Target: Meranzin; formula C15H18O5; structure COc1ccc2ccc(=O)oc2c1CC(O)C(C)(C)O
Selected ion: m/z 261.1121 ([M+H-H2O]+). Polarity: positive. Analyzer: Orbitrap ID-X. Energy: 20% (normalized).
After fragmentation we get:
mz[187.0392]=0.023 mz[189.0548]=1.000 mz[243.1019]=0.161 mz[261.1125]=0.058
